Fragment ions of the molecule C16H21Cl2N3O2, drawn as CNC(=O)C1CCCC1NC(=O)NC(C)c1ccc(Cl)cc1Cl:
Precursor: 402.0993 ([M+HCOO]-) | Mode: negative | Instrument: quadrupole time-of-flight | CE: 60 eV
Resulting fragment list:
<mz>82.0646 98.0621 139.0868 141.1029 167.0831</mz>
<RelativeIntensity>4 4 51 100 10</RelativeIntensity>
<ion>"C5H8N-" "C5H8NO-" "C7H11N2O-" "C7H13N2O-" "C8H11N2O2-"</ion>
CCS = 192.1
